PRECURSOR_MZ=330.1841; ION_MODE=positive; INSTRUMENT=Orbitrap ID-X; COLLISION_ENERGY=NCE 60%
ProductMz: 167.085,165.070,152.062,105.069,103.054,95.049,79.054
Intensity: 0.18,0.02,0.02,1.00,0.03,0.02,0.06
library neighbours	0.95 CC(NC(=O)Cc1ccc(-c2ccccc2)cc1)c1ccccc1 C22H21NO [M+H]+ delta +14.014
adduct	[M+H]+
neutral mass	329.1780
formula	C23H23NO
smiles	Cc1ccc(CNC(=O)CC(c2ccccc2)c2ccccc2)cc1
